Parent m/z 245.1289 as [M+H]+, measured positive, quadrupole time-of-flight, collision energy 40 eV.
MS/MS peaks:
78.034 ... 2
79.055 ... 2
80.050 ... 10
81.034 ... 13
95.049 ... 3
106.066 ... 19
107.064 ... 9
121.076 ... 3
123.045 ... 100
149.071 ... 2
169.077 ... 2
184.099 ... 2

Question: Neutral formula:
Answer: C14H16N2O2
Question: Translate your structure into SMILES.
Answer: Cc1cc(C(=O)NC(C)c2cccnc2)c(C)o1
